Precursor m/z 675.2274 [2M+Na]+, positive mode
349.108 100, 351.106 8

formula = C16H22O5S
instrument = Bruker timsTOF Pro 2
collision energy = 20 eV
ccs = 256.3
